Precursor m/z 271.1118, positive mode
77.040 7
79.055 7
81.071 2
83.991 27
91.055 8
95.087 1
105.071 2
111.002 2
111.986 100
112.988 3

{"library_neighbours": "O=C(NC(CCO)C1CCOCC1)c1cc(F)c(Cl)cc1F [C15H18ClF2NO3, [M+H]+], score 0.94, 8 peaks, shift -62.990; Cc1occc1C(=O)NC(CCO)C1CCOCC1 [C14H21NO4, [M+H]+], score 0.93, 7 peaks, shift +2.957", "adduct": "[M+H]+", "candidate_formulas": "C12H18N2O3S (+2.6 ppm), C10H23O4PS (-3.5 ppm), C15H14F4 (+5.0 ppm); 28 CHNOPSFCl formulas within 10 ppm", "formula": "C12H18N2O3S", "fragments": "111.986 C4H2NOS+; 91.055 C7H7+; 83.991 C3H2NS+; 79.055 C6H7+; 77.040 C6H5+", "smiles": "O=C(NC(CCO)C1CCOCC1)c1cscn1", "instrument": "Bruker timsTOF Pro 2", "collision_energy": "60 eV", "ccs": "160.5"}
